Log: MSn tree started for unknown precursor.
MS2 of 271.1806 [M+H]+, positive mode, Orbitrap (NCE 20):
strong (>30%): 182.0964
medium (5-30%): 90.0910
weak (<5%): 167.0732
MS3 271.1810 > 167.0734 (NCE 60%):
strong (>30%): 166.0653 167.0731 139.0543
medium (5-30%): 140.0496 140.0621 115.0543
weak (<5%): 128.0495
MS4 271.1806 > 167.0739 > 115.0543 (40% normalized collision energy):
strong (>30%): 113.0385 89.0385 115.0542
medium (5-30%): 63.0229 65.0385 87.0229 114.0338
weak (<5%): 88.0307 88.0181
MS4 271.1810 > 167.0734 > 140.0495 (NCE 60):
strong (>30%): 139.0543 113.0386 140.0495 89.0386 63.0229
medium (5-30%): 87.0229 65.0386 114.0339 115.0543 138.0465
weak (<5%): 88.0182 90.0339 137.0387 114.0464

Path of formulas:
C17H23N2O+ -(C5H14NO)-> C12H9N+ -(C3H2N)-> C9H7+
C17H23N2O+ -(C5H14NO)-> C12H9N+ -(C2H3)-> C10H6N+
What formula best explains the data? C17H22N2O. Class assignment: Benzenoids > Benzene and substituted derivatives > Benzylethers. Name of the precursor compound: UNII-WC177DTO9Q. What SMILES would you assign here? c1cccc(C(C)(OCCN(C)C)c2ccccn2)c1.
